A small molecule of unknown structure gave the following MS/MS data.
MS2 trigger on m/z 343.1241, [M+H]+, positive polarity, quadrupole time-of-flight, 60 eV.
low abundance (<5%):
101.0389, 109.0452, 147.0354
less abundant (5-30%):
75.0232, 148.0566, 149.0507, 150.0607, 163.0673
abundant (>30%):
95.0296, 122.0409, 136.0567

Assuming [M+H]+, what neutral mass results? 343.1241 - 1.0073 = 342.1168 Da.
Elemental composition C14H19FN4O3S (+1.9 ppm, RDBE 7), picked from 78 formulas within 10 ppm.
Sub-formulas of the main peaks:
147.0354 C8H4FN2+, loss of C6H16N2O3S
109.0452 C7H6F+, loss of C7H14N4O3S; fluorobenzyl
95.0296 C6H4F+, loss of C8H16N4O3S
75.0232 C6H3+, loss of C8H17FN4O3S
Q: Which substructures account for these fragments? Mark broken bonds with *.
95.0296 *c1ccc(F)cc1
75.0232 *c1ccc(*)cc1
Annotation: CCC(CS(=O)(=O)Nc1nnn(-c2ccc(F)cc2)c1C)OC, C14H19FN4O3S
